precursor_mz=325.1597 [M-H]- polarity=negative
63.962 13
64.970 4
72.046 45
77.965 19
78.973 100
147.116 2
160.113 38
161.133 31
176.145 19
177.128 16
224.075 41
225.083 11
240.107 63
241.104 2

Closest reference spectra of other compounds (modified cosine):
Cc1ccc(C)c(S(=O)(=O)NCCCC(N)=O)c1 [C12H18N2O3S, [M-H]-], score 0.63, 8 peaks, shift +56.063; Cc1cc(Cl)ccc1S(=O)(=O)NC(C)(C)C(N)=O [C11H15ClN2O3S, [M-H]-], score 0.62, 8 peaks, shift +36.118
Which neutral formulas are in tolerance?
C16H24ClFN4 (-1.2 ppm), C16H26N2O3S (+1.7 ppm), C11H21F3N6O2 (-2.6 ppm), C14H31O4PS (-3.3 ppm), C17H19FN6 (+4.5 ppm); 38 CHNOPSFCl formulas within 10 ppm
Empirical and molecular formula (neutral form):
C16H26N2O3S
Precursor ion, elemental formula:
C16H25N2O3S-
Major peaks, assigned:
240.107 C12H18NO2S-, 225.083 C11H15NO2S-, 224.075 C11H14NO2S-, 161.133 C12H17-, 78.973 HNO2S-, 77.965 NO2S-, 72.046 C3H6NO-, 63.962 O2S-
Count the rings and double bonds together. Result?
5
Top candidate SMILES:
CNC(=O)CCNS(=O)(=O)c1c(C)cc(C(C)(C)C)cc1C
MS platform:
Bruker timsTOF Pro 2
Which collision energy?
60 eV
Collision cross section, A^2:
185.8
